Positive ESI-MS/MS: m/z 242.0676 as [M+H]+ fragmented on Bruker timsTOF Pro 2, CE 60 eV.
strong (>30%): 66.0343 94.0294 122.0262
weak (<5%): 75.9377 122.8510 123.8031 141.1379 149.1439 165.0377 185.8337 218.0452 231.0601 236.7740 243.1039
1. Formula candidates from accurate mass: C8H16FNO2S2 (-1.3 ppm), C11H7N5O2 (+1.4 ppm), C6H10F3N5S (-2.4 ppm), C11H15NOS2 (+3.4 ppm), C8H13F2NO3S (+7.9 ppm); 15 CHNOPSFCl formulas within 10 ppm
2. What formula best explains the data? C11H7N5O2
3. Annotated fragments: 94.0294 C5H4NO+, 66.0343 C4H4N+
4. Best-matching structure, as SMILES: Oc1ncccc1-c1nc(-c2cnccn2)no1
